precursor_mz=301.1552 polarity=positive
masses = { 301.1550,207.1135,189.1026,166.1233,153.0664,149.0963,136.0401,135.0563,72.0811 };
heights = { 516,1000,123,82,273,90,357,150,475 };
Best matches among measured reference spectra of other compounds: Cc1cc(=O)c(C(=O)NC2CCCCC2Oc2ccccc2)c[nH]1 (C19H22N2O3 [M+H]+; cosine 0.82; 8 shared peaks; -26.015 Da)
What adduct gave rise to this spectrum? [M+H]+
Which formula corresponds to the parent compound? C17H20N2O3
m/z 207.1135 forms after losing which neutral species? C6H6O
Substructure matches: amide, benzene ring, pyridine
Canonical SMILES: Cc1cc(=O)c(C(=O)NC(C)C(C)Oc2ccccc2)c[nH]1
Instrument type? Bruker timsTOF Pro 2
Which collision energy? 20 eV
CCS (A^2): 170.6
